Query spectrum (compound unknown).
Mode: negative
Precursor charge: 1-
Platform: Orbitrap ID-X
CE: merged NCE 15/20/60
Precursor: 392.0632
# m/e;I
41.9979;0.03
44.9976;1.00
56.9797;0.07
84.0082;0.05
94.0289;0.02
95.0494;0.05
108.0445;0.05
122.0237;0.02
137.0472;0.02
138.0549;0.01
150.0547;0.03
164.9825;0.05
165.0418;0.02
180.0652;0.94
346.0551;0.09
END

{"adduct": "[M+HCOO]-", "formula": "C17H17NO3S2", "groups": "amide; alcohol; furan; thiophene", "smiles": "N(CC(O)c1ccc(-c2cccs2)s1)C(=O)c1cc(C)oc1C"}
